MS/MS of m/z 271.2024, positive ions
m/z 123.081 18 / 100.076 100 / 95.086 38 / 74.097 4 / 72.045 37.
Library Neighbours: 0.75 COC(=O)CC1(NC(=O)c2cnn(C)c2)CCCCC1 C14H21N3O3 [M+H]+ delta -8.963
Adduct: [M+H]+
Neutral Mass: 270.1943
Formula: C14H26N2O3
Fragments: 100.076 C5H10NO+, 95.086 C7H11+, 72.045 C3H6NO+
Smiles: C1CCCC(C(=O)OC)C(NC(=O)N(CC)CC)C1
Name: methyl 2-[(diethylcarbamoyl)amino]cycloheptane-1-carboxylate
Instrument: Bruker timsTOF Pro 2
Collision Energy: 40 eV
Ccs: 162.2
